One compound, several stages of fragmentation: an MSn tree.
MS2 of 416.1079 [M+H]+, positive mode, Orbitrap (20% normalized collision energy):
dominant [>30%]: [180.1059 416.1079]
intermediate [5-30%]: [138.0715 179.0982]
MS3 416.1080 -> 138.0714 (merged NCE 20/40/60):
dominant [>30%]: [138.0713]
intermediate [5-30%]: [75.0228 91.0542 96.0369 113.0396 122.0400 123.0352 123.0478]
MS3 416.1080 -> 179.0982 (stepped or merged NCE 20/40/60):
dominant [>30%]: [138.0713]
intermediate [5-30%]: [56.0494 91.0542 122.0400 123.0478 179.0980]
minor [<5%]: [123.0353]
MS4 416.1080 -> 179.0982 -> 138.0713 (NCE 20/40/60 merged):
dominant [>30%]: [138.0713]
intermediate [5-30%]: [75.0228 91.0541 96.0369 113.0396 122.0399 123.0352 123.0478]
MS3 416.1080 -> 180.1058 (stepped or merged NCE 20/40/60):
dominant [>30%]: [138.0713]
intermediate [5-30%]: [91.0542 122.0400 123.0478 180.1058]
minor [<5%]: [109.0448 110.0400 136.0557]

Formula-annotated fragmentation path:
C20H19FN3O4S+ -(C12H10N2O4S)-> C8H9FN+
C20H19FN3O4S+ -(C10H7NO4S)-> C10H12FN2+ -(C2H3N)-> C8H9FN+
- State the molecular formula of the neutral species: C20H18FN3O4S
- Output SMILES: O=S(=O)(c1ccc2c(c1)-c1oncc1CO2)N1CCN(c2ccc(F)cc2)CC1
- Exam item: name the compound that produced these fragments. 1-{4H-CHROMENO[3,4-D][1,2]OXAZOLE-8-SULFONYL}-4-(4-FLUOROPHENYL)PIPERAZINE
